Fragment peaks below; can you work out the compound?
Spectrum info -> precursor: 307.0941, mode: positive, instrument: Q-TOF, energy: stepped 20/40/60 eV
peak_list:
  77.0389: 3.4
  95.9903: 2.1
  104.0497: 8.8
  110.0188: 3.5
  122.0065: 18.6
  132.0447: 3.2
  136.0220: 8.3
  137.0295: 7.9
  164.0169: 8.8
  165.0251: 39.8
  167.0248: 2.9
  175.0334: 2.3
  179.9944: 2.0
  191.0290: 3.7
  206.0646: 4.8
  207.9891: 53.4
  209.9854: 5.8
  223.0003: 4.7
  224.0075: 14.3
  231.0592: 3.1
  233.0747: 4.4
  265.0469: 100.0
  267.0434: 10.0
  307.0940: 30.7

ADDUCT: [M+H]+
FORMULA: C15H18N2OS2
SMILES: C=CCn1c(SC(C)C)nc2sc3c(c2c1=O)CCC3
